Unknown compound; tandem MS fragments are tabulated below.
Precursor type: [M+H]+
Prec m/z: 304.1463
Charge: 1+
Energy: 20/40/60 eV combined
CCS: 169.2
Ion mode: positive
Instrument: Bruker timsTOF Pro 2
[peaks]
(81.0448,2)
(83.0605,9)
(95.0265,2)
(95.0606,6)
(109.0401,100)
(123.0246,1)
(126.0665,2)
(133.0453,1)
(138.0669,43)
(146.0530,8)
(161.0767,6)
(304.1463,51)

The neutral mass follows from [M+H]+ as 304.1463 - 1.0073 = 303.1390 Da.
Taking C16H18FN3O2 from the 27 candidates at 10 ppm (+2.4 ppm error, RDBE 9).
Fragment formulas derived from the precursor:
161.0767 C11H10F+, loss of C5H9N3O2
146.0530 C10H7F+, loss of C6H12N3O2
109.0401 C5H5N2O+, loss of C11H14FNO
83.0605 C4H7N2+, loss of C12H12FNO2
Interpreted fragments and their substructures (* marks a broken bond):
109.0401 *C(=O)c1ccnn1C
83.0605 *c1ccnn1C
The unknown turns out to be N-{[(2R,3S)-2-(4-fluorophenyl)oxolan-3-yl]methyl}-1-methyl-1H-pyrazole-5-carboxamide; its formula is C16H18FN3O2 and its SMILES is Cn1nccc1C(=O)NCC1CCOC1c1ccc(F)cc1.
